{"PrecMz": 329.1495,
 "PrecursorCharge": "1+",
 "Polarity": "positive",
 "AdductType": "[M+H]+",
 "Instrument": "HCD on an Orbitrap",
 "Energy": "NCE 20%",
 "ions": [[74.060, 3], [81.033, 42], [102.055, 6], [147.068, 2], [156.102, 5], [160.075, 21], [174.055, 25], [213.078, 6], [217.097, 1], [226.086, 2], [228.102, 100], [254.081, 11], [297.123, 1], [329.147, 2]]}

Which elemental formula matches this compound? C18H20N2O4. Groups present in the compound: amide, methoxy, benzene ring, indole, furan. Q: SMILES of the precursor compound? COCCN(Cc1ccoc1)C(=O)c1cc2ccc(OC)cc2[nH]1.
